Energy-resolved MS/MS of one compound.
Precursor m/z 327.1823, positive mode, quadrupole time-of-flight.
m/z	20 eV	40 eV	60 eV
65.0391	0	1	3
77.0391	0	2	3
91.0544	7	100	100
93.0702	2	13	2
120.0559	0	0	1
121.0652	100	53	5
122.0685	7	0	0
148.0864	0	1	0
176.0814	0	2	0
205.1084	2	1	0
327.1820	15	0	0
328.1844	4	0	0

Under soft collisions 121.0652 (C8H9O+) leads; under hard collisions 91.0544 (C7H7+) leads.
adduct: [M+H]+
fragments: 121.0652 C8H9O+; 93.0702 C7H9+; 91.0544 C7H7+
formula: C18H22N4O2
smiles: c1(N2CCCC2)ccc(C(=O)N(C)Cc2ccccc2OC)nn1
